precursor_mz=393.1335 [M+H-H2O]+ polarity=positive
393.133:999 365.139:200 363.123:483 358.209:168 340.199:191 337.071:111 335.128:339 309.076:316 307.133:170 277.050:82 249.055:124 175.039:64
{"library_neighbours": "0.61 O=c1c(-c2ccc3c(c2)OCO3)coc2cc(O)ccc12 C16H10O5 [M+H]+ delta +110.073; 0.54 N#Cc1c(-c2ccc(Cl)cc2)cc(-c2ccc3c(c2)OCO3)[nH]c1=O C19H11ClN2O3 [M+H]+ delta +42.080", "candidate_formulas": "C23H22O7 (+0.6 ppm), C12H27FN2O10S (-0.6 ppm), C12H18F4N10S (-1.2 ppm), C17H28Cl2N2O5 (-1.8 ppm), C12H25ClF2N4O7 (-2.9 ppm); 97 CHNOPSFCl formulas within 5 ppm", "formula": "C23H22O7", "neutral_losses": "CO (carbon monoxide) to 365.139, CH2O (formaldehyde) to 363.123, C4H8 (butene) to 337.071", "class": "Isoflavonoids / Rotenoids", "smiles": "COc1ccc2c(c1CC=C(C)C)OC1COc3cc4c(cc3C1(O)C2=O)OCO4", "name": "Usararotenoid C", "instrument": "Orbitrap ID-X", "collision_energy": "merged NCE 20/30/60"}
